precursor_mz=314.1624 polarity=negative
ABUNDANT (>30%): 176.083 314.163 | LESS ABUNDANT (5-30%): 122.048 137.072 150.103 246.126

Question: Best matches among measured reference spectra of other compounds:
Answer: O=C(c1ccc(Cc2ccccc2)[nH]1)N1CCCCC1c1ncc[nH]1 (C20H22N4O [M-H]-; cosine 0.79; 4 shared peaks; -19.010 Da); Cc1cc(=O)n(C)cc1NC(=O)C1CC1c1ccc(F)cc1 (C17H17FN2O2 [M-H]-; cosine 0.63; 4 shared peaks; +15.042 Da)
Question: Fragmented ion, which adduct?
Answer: [M-H]-
Question: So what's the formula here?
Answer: C16H21N5O2
Question: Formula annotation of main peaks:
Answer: 246.126 C13H16N3O2-; 176.083 C9H10N3O-; 150.103 C8H12N3-; 137.072 C7H9N2O-
Question: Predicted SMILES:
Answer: COc1ncc(C)cc1NC(=O)N1CCCCC1c1cn[nH]c1
Question: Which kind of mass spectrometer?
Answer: Bruker timsTOF Pro 2
Question: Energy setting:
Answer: 20 eV
Question: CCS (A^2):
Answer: 178.9
